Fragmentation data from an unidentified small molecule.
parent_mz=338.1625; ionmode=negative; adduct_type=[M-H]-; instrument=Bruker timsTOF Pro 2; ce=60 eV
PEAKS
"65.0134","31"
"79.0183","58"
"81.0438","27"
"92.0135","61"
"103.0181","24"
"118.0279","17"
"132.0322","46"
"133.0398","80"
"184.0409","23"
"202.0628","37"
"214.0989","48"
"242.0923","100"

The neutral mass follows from [M-H]- as 338.1625 + 1.0073 = 339.1698 Da.
32 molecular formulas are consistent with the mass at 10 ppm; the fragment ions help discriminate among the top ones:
C18H21N5O2 +0.7 ppm, 95%
C15H25ClF3N3 +2.6 ppm, 88%
C15H22FN5O3 -2.6 ppm, 77%
C13H22ClN9 +3.3 ppm, 91%
C16H20F3N5 +7.9 ppm, 91%
Of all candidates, C18H21N5O2 explains the product ions best (+0.7 ppm, RDBE 11).
The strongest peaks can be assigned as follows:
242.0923 C13H12N3O2-, loss of C5H8N2
214.0989 C12H12N3O-, loss of C6H8N2O
202.0628 C10H8N3O2-, loss of C8H12N2
133.0398 C7H5N2O-, loss of C11H15N3O
79.0183 C5H3O-, loss of C13H17N5O
Annotated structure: 1-[5-(furan-2-yl)-1H-pyrazole-3-carbonyl]-3-[(1-methyl-1H-imidazol-2-yl)methyl]piperidine (C18H21N5O2), Cn1ccnc1CC1CCCN(C(=O)c2cc(-c3ccco3)[nH]n2)C1
